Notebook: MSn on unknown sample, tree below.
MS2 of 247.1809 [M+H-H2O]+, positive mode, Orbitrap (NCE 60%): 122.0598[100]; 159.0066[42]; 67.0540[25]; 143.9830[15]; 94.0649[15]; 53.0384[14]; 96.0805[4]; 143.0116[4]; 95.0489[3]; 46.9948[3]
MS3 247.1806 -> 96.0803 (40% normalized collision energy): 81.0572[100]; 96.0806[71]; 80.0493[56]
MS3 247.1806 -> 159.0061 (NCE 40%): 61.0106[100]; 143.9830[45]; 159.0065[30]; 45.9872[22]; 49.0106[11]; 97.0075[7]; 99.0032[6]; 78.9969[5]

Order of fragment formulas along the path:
C15H23N2O+ -(C9H13NO)-> C6H10N+
- What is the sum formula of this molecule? C15H24N2O2
- Can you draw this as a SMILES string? Cc1ccc(C(=O)NCC2(O)CCCCCC2)n1C
